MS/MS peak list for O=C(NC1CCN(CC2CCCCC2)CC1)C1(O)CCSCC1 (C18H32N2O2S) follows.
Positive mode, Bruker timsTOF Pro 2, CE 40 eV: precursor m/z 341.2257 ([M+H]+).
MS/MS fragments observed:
Large (above 30% of base peak) | 341.2261 [C18H33N2O2S+]; 180.1754 [C12H22N+]; 98.0966 [C6H12N+]
Medium (5-30%) | 228.1059 [C11H18NO2S+]; 210.0950 [C11H16NOS+]; 84.0809 [C5H10N+]
